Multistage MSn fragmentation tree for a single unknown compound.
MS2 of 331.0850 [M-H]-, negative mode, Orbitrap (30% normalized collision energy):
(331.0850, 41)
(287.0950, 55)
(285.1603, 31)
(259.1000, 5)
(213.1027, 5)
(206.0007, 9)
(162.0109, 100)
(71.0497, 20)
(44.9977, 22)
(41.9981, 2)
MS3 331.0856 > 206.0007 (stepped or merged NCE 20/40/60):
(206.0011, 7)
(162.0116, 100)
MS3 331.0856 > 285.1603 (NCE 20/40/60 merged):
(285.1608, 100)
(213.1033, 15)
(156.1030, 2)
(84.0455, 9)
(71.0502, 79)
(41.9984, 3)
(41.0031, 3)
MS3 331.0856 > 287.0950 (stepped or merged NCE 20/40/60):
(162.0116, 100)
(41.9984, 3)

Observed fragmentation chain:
C17H16ClN2O3- -(CO2)-> C16H16ClN2O-
formula	C17H17ClN2O3
smiles	n1cccc2c(Cl)ccc(C(=O)N3CCCC(C)(C(=O)O)C3)c12
